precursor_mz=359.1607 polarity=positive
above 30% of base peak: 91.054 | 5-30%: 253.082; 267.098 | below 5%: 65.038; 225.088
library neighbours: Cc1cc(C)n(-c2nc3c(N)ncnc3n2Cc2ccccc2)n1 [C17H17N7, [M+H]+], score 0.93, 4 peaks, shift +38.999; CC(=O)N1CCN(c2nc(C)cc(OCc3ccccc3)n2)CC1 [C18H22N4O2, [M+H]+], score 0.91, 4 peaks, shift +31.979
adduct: [M+H]+
formula: C20H18N6O
smiles: COc1ccc(Nc2nc(NCc3ccccc3)c3nccnc3n2)cc1
instrument: Orbitrap ID-X
collision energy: NCE 60
